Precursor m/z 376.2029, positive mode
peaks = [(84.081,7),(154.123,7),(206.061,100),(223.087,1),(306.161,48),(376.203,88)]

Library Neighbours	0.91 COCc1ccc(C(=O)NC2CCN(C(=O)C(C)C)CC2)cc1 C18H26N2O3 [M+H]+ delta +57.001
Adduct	[M+H]+
Formula	C23H25N3O2
Precursor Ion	C23H26N3O2+
Fragments	306.161 C19H20N3O+; 206.061 C14H8NO+; 154.123 C9H16NO+
Diagnostic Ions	84.081 = tetrahydropyridinium (piperidine type)
Rdbe	13
Smiles	CC(C)C(=O)N1CCC(NC(=O)c2ccccc2-c2ccccc2C#N)CC1
Instrument	Bruker timsTOF Pro 2
Collision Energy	20 eV
Ccs	186.0
